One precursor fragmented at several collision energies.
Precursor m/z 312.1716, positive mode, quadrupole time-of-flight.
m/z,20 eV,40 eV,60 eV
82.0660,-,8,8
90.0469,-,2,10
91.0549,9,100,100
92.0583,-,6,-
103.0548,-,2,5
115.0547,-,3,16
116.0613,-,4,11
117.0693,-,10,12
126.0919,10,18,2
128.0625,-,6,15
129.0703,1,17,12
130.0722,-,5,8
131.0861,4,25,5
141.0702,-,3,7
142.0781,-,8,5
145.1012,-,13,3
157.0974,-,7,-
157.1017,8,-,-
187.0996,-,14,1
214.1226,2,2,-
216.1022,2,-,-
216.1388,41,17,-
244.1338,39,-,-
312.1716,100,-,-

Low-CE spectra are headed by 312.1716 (C18H22N3O2+); high-CE spectra are headed by 91.0549 (C7H7+).
Adduct: [M+H]+
Fragments: 244.1338 C15H18NO2+; 216.1388 C14H18NO+; 187.0996 C12H13NO+; 126.0919 C7H12NO+; 91.0549 C7H7+; 90.0469 C7H6+
Formula: C18H21N3O2
Smiles: O=C(c1ccc(Cn2ccnc2)cc1)N1CCOCC1C1CC1
